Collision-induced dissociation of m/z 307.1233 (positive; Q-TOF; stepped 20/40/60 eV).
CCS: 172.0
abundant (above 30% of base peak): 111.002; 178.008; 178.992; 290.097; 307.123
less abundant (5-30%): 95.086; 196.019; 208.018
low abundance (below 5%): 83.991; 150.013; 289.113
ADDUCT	[M+H]+
FORMULA	C14H18N4O2S
SMILES	NCC1CCCCC1NC(=O)c1cnc2sccn2c1=O
